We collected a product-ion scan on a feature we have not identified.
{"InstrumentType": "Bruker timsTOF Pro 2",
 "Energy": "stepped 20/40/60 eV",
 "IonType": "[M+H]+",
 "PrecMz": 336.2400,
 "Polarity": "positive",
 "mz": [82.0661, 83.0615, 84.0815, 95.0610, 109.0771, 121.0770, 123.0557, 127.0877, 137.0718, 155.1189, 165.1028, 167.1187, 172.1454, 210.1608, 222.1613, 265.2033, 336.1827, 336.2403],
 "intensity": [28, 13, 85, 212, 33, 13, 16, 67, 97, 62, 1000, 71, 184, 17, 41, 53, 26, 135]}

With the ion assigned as [M+H]+, the free molecule has mass 336.2400 - 1.0073 = 335.2327.
Only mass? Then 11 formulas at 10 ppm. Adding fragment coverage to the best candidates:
C14H30FN5O3 -1.6 ppm, 49%
C17H29N5O2 +1.8 ppm, 100%
C12H30ClN9 +4.3 ppm, 68%
m/z 172.1454 is explained by C17H29N5O2 as C8H18N3O+; no subformula of C12H30ClN9 matches it.
Fragment-based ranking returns C17H29N5O2; error = +1.8 ppm, RDBE = 6.
Consistent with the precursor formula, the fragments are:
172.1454 C8H18N3O+, loss of C9H12N2O
167.1187 C9H15N2O+, loss of C8H15N3O
165.1028 C9H13N2O+, loss of C8H17N3O
137.0718 C7H9N2O+, loss of C10H21N3O
127.0877 C6H11N2O+, loss of C11H19N3O
95.0610 C5H7N2+, loss of C12H23N3O2
84.0815 C5H10N+, loss of C12H20N4O2; tetrahydropyridinium (piperidine type)
Best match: CCNC(=O)N1CCC(NC2CCCOC2c2cnn(C)c2)CC1 [C17H29N5O2]
